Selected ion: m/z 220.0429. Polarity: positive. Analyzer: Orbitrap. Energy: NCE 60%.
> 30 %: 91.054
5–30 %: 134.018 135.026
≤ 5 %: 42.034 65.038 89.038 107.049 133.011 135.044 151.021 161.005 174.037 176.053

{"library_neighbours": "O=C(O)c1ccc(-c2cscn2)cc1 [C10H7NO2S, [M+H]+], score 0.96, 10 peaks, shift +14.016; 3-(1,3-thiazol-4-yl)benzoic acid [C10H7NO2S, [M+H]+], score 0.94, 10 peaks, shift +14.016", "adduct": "[M+H]+", "formula": "C11H9NO2S", "fragments": "174.037 C10H8NS+; 89.038 C7H5+", "smiles": "Cc1nc(-c2ccc(C(=O)O)cc2)cs1"}
